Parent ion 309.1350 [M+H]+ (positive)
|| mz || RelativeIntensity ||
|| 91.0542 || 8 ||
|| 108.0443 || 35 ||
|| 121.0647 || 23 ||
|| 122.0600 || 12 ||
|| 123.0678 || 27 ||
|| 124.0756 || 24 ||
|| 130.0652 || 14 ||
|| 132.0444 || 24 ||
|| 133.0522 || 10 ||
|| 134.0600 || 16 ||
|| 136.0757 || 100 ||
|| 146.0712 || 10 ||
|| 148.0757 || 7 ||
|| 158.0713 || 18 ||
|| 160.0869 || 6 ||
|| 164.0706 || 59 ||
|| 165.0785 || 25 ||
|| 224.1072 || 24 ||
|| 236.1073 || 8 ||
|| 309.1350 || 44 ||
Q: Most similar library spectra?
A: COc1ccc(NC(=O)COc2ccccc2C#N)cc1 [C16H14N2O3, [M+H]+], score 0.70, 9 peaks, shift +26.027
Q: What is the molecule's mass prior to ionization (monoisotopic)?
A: 308.1273
Q: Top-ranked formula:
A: C17H16N4O2
Q: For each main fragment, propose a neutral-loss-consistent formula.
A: 165.0785 C9H11NO2+, 164.0706 C9H10NO2+, 158.0713 C9H8N3+, 136.0757 C8H10NO+, 132.0444 C8H6NO+, 124.0756 C7H10NO+, 123.0678 C7H9NO+, 108.0443 C6H6NO+
Q: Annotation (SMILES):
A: COc1ccccc1NC(=O)Cn1cc(-c2ccccc2)nn1
Q: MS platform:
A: Orbitrap ID-X
Q: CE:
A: NCE 30%
